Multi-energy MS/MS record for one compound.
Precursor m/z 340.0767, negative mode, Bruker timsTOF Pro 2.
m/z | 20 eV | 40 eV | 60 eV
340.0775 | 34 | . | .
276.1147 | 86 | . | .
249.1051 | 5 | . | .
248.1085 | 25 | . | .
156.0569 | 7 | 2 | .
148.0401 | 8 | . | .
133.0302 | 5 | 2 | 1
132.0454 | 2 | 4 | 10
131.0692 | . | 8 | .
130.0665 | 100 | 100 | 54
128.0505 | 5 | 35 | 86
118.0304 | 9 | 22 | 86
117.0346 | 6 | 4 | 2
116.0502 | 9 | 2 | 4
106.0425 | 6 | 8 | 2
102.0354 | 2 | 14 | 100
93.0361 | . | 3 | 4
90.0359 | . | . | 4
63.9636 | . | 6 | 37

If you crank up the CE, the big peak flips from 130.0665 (C9H8N-) to 102.0354 (C7H4N-).
Adduct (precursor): [M-H]-
Propose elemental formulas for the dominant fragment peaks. 132.0454 C8H6NO-, 130.0665 C9H8N-, 128.0505 C9H6N-, 118.0304 C7H4NO-, 102.0354 C7H4N-, 63.9636 O2S-
So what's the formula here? C17H15N3O3S
Top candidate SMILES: CC(NS(=O)(=O)Cc1noc2ccccc12)c1ccc(C#N)cc1
